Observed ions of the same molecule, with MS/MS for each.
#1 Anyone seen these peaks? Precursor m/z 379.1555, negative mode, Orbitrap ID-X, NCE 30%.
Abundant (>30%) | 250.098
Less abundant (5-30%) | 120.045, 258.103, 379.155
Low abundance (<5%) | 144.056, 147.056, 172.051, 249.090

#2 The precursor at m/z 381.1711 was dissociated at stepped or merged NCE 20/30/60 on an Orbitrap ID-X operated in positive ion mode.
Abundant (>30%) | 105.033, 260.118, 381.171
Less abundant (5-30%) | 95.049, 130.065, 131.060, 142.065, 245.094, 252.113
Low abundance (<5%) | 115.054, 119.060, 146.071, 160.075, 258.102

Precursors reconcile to 380.1628 from 379.1555 as [M-H]-; 380.1638 from 381.1711 as [M+H]+.
Determine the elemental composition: C24H20N4O
Fragmentation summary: from the [M-H]- precursor, 258.103 C17H12N3-; 250.098 C15H12N3O-; 144.056 C8H6N3-; 120.045 C7H6NO-
Write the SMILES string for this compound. O=C(NC(Cc1c[nH]c2ccccc12)c1nc2ccccc2[nH]1)c1ccccc1
